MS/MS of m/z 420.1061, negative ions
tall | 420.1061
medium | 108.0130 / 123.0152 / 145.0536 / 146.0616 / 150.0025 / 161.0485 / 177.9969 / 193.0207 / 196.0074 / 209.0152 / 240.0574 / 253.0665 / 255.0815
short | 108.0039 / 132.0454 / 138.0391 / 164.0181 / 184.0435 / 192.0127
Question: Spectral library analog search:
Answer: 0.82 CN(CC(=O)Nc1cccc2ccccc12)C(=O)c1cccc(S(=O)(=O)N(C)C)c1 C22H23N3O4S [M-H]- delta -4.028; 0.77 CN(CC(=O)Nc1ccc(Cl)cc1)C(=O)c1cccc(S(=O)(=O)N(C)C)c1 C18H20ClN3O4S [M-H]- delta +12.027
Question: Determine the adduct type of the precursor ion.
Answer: [M-H]-
Question: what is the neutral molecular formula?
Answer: C19H23N3O4S2
Question: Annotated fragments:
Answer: 209.0152 C9H7NO3S-; 196.0074 C8H6NO3S-; 193.0207 C9H7NO2S-; 150.0025 C7H4NOS-; 146.0616 C9H8NO-; 145.0536 C9H7NO-; 123.0152 C6H5NS-; 108.0130 C2H6NO2S-
Question: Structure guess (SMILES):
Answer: CSc1ccccc1NC(=O)CN(C)C(=O)c1cccc(S(=O)(=O)N(C)C)c1
Question: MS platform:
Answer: Bruker timsTOF Pro 2
Question: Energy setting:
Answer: stepped 20/40/60 eV
Question: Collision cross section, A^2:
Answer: 191.6
